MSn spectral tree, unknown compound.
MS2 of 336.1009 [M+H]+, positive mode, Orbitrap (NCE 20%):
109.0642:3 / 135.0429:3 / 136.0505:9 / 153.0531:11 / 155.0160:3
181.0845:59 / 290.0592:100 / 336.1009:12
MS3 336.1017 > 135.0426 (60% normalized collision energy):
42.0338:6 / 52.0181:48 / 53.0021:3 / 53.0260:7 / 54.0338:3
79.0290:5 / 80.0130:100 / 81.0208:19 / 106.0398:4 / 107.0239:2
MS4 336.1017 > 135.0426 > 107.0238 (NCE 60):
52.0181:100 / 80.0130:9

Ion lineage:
C15H18N3O4S+ -(C9H13O3S)-> C6H5N3O+ -(CH2N)-> C5H3N2O+
{"formula": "C15H17N3O4S", "smiles": "CCOC(=O)c1cnn2c1N(S(=O)(=O)c1cccc(C)c1)CC2"}
